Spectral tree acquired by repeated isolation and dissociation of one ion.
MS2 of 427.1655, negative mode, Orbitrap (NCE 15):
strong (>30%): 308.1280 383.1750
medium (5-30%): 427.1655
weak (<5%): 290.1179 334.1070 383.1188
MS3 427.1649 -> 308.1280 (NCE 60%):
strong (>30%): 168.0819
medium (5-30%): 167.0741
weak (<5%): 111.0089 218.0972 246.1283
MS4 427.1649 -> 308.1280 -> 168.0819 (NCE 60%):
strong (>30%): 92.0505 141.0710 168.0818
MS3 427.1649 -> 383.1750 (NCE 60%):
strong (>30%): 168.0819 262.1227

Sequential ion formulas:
C26H23N2O4- -(C7H5NO)-> C19H18NO3- -(C7H8O3)-> C12H10N-
C26H23N2O4- -(CO2)-> C25H23N2O2-
Q: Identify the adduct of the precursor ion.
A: [M-H]-
Q: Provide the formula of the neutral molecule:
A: C26H24N2O4
Q: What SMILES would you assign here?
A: O=C(Nc1ccccc1)Nc1ccc(-c2ccc(C(=O)C3CCCC3C(=O)O)cc2)cc1
